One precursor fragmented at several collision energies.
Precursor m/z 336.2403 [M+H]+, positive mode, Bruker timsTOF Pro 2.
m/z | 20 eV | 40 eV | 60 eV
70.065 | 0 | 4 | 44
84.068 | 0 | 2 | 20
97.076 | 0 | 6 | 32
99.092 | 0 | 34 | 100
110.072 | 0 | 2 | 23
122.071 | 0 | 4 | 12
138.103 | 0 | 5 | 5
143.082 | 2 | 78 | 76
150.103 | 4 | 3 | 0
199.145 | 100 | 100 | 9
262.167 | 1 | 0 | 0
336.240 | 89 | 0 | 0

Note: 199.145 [C10H19N2O2+] is the top peak at low CE, replaced by 99.092 [C5H11N2+] once the energy is high.
FRAGMENTS	199.145 C10H19N2O2+; 143.082 C6H11N2O2+; 122.071 C6H8N3+; 110.072 C5H8N3+; 99.092 C5H11N2+; 97.076 C5H9N2+; 84.068 C4H8N2+; 70.065 C4H8N+
FORMULA	C17H29N5O2
SMILES	CC(C)COC(=O)N1CCN(Cc2nnc(C3CCC3)n2C)CC1
